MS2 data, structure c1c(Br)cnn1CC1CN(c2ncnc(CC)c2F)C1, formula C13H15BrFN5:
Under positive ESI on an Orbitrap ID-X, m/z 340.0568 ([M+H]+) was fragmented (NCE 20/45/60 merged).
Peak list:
119.0601 5 C7H7N2+, 139.0537 6, 142.0774 3 C6H9FN3+, 154.0773 65 C7H9FN3+, 158.9551 8 C4H4BrN2+, 174.1025 2 C10H12N3+, 194.1089 17 C10H13FN3+, 198.9865 14 C7H8BrN2+, 340.0563 100 C13H16BrFN5+
